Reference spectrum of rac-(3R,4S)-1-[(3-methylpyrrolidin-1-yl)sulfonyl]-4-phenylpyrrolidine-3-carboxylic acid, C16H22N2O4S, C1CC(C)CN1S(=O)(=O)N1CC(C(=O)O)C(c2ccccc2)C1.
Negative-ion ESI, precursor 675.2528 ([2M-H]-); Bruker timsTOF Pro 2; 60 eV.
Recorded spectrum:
m/z	I(rel)
117.0710	100.0
163.0548	18.3
293.1330	38.9
Collision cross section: 248.4
